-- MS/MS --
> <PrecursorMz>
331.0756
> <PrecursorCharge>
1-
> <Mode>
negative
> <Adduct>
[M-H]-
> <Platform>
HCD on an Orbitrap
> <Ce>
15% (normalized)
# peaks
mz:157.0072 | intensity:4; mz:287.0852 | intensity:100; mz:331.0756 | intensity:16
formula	C16H16N2O4S
rdbe	10
smiles	O=C(O)c1ncccc1S(=O)(=O)NC1CCc2ccccc2C1
name	3-[(1,2,3,4-tetrahydronaphthalen-2-yl)sulfamoyl]pyridine-2-carboxylic acid
